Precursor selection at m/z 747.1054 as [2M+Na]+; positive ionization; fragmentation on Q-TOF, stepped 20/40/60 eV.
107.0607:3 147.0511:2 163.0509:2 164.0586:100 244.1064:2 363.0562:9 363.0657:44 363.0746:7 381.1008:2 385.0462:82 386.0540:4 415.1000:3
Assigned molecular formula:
C16H14N2O6S
double_bond_equivalents:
11
Structure, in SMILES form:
O=C1COc2ccc(NS(=O)(=O)c3ccc4c(c3)OCCO4)cc2N1
